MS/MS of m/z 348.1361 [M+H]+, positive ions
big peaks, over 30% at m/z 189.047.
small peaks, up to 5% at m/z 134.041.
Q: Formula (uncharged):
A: C17H18FN3O4
Q: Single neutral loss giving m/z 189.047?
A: C7H13NO3
Q: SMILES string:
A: O=C(O)CN(C(=O)c1ccn(-c2ccccc2F)n1)C1CCOCC1
Q: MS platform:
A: Bruker timsTOF Pro 2
Q: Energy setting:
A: 40 eV
Q: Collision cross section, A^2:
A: 257.5
